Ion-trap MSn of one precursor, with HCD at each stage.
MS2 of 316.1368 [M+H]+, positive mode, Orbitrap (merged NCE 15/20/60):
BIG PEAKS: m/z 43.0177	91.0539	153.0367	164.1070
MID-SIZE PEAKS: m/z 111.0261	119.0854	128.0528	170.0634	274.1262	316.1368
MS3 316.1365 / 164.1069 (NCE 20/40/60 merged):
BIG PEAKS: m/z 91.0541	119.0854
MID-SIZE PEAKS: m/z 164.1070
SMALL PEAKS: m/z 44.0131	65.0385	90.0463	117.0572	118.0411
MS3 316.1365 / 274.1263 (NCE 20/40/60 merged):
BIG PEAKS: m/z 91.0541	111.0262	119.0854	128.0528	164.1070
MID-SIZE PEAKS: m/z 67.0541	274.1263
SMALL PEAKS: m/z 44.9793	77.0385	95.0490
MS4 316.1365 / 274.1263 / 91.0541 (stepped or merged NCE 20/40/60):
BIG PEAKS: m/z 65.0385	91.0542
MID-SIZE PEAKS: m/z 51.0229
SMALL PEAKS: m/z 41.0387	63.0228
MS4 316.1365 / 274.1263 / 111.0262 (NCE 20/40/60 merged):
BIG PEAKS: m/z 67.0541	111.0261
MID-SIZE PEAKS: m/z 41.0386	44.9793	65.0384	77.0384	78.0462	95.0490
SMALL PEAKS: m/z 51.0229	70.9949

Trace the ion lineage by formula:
C18H22NO2S+, minus C8H8OS gives C10H14NO+
C18H22NO2S+, minus C2H2O gives C16H20NOS+, minus C9H13NOS gives C7H7+
C18H22NO2S+, minus C2H2O gives C16H20NOS+, minus C10H13NO gives C6H7S+
Which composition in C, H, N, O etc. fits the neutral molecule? C18H21NO2S. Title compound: N-(2-(5-acetylthiophen-2-yl)ethyl)-2-phenylbutanamide. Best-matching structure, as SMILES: CCC(C(=O)NCCc1ccc(C(C)=O)s1)c1ccccc1.
